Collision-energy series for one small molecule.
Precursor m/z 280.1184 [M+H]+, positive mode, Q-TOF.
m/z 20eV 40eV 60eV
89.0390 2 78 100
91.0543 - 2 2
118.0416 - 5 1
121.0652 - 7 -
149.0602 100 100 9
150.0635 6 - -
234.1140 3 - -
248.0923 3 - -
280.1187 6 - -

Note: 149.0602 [C9H9O2+] is the top peak at low CE, replaced by 89.0390 [C7H5+] once the energy is high.
FRAGMENTS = 149.0602 C9H9O2+; 89.0390 C7H5+
FORMULA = C14H17NO5
SMILES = COCc1ccc(C(=O)N2CCOC(C(=O)O)C2)cc1
NAME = 4-[4-(methoxymethyl)benzoyl]morpholine-2-carboxylic acid
